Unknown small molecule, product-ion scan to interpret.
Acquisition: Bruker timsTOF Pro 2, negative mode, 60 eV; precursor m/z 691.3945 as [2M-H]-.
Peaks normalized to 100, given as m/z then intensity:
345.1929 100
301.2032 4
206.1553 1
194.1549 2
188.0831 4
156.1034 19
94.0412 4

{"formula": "C18H26N4O3", "smiles": "C1CCN(C(=O)C2CCN(c3cnccn3)CC2)CC1CCC(=O)O"}
